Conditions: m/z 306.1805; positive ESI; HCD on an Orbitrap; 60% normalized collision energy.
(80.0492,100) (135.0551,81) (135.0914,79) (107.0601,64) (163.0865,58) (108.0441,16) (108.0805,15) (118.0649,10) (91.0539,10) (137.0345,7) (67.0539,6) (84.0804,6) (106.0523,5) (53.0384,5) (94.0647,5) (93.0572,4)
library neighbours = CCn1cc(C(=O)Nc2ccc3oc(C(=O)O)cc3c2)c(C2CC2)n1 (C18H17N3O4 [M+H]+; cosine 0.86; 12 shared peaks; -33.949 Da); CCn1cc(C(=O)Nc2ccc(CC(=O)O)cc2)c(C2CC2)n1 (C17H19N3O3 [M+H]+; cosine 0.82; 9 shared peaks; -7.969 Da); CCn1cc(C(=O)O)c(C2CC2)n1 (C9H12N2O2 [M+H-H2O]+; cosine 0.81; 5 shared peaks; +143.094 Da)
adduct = [M+H]+
formula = C16H23N3O3
diagnostic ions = 84.0804 = tetrahydropyridinium (piperidine type)
smiles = CCn1cc(C(=O)N2CCCCC2CC(=O)O)c(C2CC2)n1
